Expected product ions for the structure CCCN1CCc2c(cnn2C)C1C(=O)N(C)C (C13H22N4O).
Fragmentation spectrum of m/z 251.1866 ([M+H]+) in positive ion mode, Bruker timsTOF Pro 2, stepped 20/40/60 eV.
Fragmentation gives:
72.081;0.021 "C4H10N+"
109.077;0.105 "C6H9N2+"
136.087;0.195 "C7H10N3+"
152.119;0.098 "C8H14N3+"
178.134;1.000 "C10H16N3+"
180.114;0.027 "C9H14N3O+"
